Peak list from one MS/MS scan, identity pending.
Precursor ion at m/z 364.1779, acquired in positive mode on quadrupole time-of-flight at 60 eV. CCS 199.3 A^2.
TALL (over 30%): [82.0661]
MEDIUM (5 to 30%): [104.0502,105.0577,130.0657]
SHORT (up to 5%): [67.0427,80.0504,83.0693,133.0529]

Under [M+H]+, neutral M equals 364.1779 - 1.0073 = 363.1706 Da.
10 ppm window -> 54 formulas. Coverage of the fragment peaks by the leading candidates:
C20H21N5O2 +3.0 ppm, 97%
C15H22ClN9 +5.4 ppm, 97%
C19H25NO6 +6.7 ppm, 97%
C15H19F2N9 -7.0 ppm, 97%
Both C20H21N5O2 and C15H22ClN9 annotate the same product ions, yet the formula is C20H21N5O2 (+3.0 ppm, RDBE 13).
Reading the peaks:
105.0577 C7H7N+, loss of C13H15N4O2
104.0502 C7H6N+, loss of C13H16N4O2
82.0661 C5H8N+, loss of C15H14N4O2
80.0504 C5H6N+, loss of C15H16N4O2
Which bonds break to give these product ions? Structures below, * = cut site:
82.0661 *CN1CCC(*)C1
80.0504 *CN1CCC(*)C1
The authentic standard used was N-(4-phenoxyphenyl)-2-[3-(1H-1,2,4-triazol-1-yl)pyrrolidin-1-yl]acetamide, C20H21N5O2, SMILES O=C(CN1CCC(n2cncn2)C1)Nc1ccc(Oc2ccccc2)cc1.
